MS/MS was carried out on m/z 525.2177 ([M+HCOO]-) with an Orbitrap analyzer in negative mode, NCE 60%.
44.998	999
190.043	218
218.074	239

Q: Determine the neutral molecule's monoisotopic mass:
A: 480.2195
Q: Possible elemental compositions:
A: C26H32N4O3S (0.0 ppm), C13H31F3N10O4S (-1.6 ppm), C24H34F5O2P (-4.5 ppm), C18H30F6N4O4 (+4.9 ppm); 118 CHNOPSFCl formulas within 5 ppm
Q: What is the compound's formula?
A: C26H32N4O3S
Q: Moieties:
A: amide, methoxy, benzene ring, piperidine, thiophene, pyrimidine
Q: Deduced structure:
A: COc1cc(CNC(=O)C2CCN(c3nc(C4CCC4)nc4csc(C)c34)CC2)cc(OC)c1
Q: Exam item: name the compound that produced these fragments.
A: 1-{2-CYCLOBUTYL-5-METHYLTHIENO[3,4-D]PYRIMIDIN-4-YL}-N-[(3,5-DIMETHOXYPHENYL)METHYL]PIPERIDINE-4-CARBOXAMIDE
